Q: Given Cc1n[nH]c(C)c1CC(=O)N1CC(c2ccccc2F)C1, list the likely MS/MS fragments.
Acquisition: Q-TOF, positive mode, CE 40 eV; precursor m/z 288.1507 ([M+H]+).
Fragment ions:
68.0504 <0.02> [C4H6N+]; 109.0455 <0.16> [C7H6F+]; 109.0767 <1.00>; 137.0716 <0.06> [C7H9N2O+]; 152.0875 <0.02> [C9H11FN+]; 166.0983 <0.11> [C8H12N3O+]
Ion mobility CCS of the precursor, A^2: 176.4
